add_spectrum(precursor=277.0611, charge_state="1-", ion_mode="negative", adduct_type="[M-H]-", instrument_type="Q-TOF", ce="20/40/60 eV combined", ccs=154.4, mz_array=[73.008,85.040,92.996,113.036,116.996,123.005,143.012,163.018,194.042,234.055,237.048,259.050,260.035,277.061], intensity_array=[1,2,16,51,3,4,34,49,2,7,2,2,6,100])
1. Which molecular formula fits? C11H10F4N2O2
2. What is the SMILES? CC(NC(=O)c1cc(F)cc(C(F)(F)F)c1)C(N)=O
